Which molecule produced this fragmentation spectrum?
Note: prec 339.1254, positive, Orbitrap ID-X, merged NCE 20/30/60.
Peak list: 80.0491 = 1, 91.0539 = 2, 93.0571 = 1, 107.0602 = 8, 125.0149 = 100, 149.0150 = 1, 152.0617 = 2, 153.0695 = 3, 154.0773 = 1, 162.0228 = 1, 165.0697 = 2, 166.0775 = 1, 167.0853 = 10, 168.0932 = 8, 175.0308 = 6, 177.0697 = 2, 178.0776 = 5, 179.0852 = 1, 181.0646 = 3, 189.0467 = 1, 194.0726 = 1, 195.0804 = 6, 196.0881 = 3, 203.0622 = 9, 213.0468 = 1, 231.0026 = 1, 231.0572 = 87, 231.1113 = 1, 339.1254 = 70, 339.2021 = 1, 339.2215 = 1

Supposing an [M+H]+ ion, M works out to 339.1254 - 1.0073 = 338.1181 Da.
The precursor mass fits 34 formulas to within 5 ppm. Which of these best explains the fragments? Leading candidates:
C10H17ClF2N8O -0.2 ppm, 97%
C19H19N2O2P -0.9 ppm, 99%
C20H19ClN2O -1.4 ppm, 100%
C16H20FN2O3P -4.2 ppm, 99%
Taking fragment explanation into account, C20H19ClN2O ranks highest (-1.4 ppm; RDBE 12).
Proposed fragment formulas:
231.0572 C14H12ClO+, loss of C6H8N2
203.0622 C13H12Cl+, loss of C7H8N2O
195.0804 C14H11O+, loss of C6H9ClN2
168.0932 C13H12+, loss of C7H8ClN2O
167.0853 C13H11+, loss of C7H9ClN2O
125.0149 C7H6Cl+, loss of C13H14N2O; chlorobenzyl
107.0602 C6H7N2+, loss of C14H13ClO
Here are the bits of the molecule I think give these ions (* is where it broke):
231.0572 *Cc1cccc(OCc2ccc(Cl)cc2)c1
195.0804 *Cc1cccc(OCc2ccc(*)cc2)c1
125.0149 *Cc1ccc(Cl)cc1
107.0602 *NCc1ccccn1
Structure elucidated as Clc1ccc(COc2cccc(CNCc3ccccn3)c2)cc1; its formula is C20H19ClN2O.
